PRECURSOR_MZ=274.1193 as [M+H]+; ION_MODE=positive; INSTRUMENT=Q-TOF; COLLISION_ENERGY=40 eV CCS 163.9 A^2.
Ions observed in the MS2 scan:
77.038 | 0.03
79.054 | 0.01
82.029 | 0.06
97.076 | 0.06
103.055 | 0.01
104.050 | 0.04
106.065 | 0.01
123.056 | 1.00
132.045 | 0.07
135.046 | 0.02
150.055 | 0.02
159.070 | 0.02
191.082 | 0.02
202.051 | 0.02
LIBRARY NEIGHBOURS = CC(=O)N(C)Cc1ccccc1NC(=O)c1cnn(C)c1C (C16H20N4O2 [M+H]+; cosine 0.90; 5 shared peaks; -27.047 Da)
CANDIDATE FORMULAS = C7H21ClN5O2P (-0.4 ppm), C14H15N3O3 (+2.5 ppm), C14H15F4N (-7.5 ppm); 25 CHNOPSFCl formulas within 10 ppm
FORMULA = C14H15N3O3
SMILES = Cc1ccc(NC(=O)c2cn(C)nc2C)cc1C(=O)O
